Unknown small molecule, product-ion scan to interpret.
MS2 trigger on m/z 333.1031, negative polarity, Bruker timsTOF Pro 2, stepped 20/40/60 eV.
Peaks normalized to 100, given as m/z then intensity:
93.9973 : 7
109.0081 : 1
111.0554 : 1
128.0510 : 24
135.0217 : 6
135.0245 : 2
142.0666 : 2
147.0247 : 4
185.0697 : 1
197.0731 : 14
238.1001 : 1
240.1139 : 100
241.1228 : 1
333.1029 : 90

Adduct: [M-H]-
Formula: C15H18N4O3S
Smiles: CNS(=O)(=O)N1CCN(C(=O)c2nccc3ccccc23)CC1
